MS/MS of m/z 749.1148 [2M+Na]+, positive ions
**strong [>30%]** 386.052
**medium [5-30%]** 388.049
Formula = C16H14ClN3O5
Instrument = Bruker timsTOF Pro 2
Collision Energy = 20/40/60 eV combined
Ccs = 237.3
